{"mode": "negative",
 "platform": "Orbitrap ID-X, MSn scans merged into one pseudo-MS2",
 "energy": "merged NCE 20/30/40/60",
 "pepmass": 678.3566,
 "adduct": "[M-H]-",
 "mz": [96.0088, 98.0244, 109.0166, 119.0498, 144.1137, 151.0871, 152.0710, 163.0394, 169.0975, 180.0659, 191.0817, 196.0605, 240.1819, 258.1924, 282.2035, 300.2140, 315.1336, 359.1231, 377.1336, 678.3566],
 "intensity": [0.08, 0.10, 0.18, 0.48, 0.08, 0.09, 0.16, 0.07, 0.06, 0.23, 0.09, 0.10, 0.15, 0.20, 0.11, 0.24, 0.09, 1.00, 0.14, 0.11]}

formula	C30H49N9O9
fragments	300.2140 C12H26N7O2-, 258.1924 C11H24N5O2-, 180.0659 C9H10NO3-, 152.0710 C8H10NO2-, 119.0498 C8H7O-
class	Carboxylic acids and derivatives / Amino acids, peptides, and analogues
name	Thymopentin
smiles	CC(C)C(NC(=O)C(CC(=O)O)NC(=O)C(CCCCN)NC(=O)C(N)CCCN=C(N)N)C(=O)NC(Cc1ccc(O)cc1)C(=O)O
